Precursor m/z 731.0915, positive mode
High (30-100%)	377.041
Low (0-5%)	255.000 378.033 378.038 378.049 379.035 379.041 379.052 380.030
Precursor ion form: [2M+Na]+. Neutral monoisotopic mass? 354.0508. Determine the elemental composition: C15H15FN2O3S2. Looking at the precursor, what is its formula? C30H30F2N4NaO6S4+. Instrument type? Bruker timsTOF Pro 2. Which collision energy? 20/40/60 eV combined. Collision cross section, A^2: 253.1.
